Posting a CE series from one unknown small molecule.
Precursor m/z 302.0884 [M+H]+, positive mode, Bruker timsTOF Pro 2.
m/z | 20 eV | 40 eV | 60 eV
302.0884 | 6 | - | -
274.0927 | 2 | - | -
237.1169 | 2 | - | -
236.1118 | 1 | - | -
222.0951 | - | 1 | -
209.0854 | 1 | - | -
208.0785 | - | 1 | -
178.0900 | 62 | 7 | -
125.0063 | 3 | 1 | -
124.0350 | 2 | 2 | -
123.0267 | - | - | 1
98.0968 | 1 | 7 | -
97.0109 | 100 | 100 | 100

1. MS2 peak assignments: 178.0900 C7H16NO2S+; 97.0109 C5H5S+
2. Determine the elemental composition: C13H19NO3S2
3. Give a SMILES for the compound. CCCN(C(=O)Cc1cccs1)C1CCS(=O)(=O)C1
4. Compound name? N-(1,1-dioxo-1lambda6-thiolan-3-yl)-N-propyl-2-(thiophen-2-yl)acetamide
